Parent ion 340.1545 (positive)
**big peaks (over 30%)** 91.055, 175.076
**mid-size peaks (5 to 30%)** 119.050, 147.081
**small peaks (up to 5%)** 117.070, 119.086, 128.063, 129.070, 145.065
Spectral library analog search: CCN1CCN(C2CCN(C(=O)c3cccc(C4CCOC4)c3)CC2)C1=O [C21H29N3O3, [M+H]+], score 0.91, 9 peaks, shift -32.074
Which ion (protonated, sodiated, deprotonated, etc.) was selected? [M+H]+
If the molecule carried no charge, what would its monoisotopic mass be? 339.1471
Molecular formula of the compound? C20H21NO4
Annotated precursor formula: C20H22NO4+
Fragment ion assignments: 175.076 C11H11O2+; 119.050 C8H7O+; 91.055 C7H7+
Sum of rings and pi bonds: 11
Candidate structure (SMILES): O=C(O)CN(Cc1ccccc1)C(=O)c1cccc(C2CCOC2)c1
What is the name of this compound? 2-{N-benzyl-1-[3-(oxolan-3-yl)phenyl]formamido}acetic acid
MS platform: Bruker timsTOF Pro 2
Collision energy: 40 eV
Collision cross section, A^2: 181.1
